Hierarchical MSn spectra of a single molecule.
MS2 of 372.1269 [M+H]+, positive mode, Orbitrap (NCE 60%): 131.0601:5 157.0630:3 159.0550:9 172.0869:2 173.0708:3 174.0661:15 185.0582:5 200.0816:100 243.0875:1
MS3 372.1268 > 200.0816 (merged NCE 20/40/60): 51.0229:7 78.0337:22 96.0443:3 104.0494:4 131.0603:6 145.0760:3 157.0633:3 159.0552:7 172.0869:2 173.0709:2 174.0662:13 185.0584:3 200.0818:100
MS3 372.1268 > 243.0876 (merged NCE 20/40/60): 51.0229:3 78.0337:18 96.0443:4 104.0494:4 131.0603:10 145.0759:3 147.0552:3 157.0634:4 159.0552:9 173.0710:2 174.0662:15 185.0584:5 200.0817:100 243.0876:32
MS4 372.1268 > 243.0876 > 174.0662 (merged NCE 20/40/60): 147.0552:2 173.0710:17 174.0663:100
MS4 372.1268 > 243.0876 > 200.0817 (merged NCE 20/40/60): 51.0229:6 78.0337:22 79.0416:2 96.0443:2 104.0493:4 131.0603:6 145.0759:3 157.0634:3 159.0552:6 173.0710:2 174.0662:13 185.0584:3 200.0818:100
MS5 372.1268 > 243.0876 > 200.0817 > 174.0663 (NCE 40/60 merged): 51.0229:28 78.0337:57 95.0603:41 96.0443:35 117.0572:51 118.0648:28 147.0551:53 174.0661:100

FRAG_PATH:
C18H16F2N5O2+ -(C7H6F2N2O)-> C11H10N3O+
C18H16F2N5O2+ -(C6H5F2N)-> C12H11N4O2+ -(C3H3NO)-> C9H8N3O+
C18H16F2N5O2+ -(C6H5F2N)-> C12H11N4O2+ -(CHNO)-> C11H10N3O+ -(C2H2)-> C9H8N3O+
Candidate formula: C18H15F2N5O2. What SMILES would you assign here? O=C(NCCn1nc(-c2cccnc2)ccc1=O)Nc1ccc(F)cc1F.
